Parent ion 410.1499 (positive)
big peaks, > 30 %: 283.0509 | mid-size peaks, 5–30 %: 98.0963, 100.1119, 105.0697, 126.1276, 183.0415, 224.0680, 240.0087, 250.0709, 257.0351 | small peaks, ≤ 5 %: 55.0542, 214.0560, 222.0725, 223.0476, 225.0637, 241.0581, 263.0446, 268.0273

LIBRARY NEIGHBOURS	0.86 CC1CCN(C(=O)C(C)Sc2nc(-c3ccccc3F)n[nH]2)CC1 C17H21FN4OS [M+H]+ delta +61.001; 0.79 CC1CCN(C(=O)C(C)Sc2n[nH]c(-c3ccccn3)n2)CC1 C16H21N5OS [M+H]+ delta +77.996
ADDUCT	[M+H]+
FORMULA	C20H22F3N3OS
FRAGMENTS	283.0509 C13H10F3N2S+; 257.0351 C11H8F3N2S+; 240.0087 C11H5F3NS+; 126.1276 C8H16N+; 98.0963 C6H12N+
SMILES	CC1CCCN(C(=O)C(C)Sc2nc(-c3ccccc3)cc(C(F)(F)F)n2)C1
INSTRUMENT	Orbitrap ID-X
COLLISION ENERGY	NCE 60
